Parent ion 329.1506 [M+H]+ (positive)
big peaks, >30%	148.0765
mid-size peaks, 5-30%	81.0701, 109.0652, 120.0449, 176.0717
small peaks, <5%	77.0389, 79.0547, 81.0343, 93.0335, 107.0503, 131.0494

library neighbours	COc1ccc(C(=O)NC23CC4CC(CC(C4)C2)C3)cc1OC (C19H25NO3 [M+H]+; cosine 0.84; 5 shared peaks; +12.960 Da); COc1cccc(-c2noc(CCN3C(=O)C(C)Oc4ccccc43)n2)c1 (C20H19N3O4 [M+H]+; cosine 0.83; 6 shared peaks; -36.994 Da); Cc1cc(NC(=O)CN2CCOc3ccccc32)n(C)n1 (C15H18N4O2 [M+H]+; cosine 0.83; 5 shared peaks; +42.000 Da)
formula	C18H20N2O4
smiles	C1(C)Oc2ccccc2N(CC(=O)NC(C)Cc2ccco2)C1=O
name	N-[1-(furan-2-yl)propan-2-yl]-2-(2-methyl-3-oxo-3,4-dihydro-2H-1,4-benzoxazin-4-yl)acetamide
instrument	Bruker timsTOF Pro 2
collision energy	40 eV
ccs	173.7
